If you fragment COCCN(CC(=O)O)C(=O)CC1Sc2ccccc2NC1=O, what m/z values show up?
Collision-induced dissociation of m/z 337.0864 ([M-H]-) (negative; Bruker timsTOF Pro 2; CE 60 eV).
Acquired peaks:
[123.013, 5]  [124.023, 100] [C6H6NS-]  [134.006, 17] [C7H4NS-]  [160.026, 10]
